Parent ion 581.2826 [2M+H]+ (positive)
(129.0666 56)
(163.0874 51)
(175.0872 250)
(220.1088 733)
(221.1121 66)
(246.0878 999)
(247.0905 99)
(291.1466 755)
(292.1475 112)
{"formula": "C14H18N4O3", "fragments": "291.1466 C14H19N4O3+, 246.0878 C12H12N3O3+, 220.1088 C11H14N3O2+, 175.0872 C10H11N2O+, 163.0874 C9H11N2O+, 129.0666 C5H9N2O2+", "groups": "amide; lactam; imide; aniline nitrogen; urea; benzene ring", "name": "3-ethyl-1-{2-[(2-methyl-1-oxo-2,3-dihydro-1H-isoindol-4-yl)amino]acetyl}urea", "smiles": "CCNC(=O)NC(=O)CNc1cccc2c1CN(C)C2=O", "instrument": "Bruker timsTOF Pro 2", "collision_energy": "40 eV", "ccs": "218.5"}
